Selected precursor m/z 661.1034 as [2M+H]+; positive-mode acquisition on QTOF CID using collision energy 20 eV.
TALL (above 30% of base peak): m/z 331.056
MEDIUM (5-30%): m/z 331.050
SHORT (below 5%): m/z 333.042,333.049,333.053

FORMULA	C16H11FN2O3S
PRECURSOR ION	C32H23F2N4O6S2+
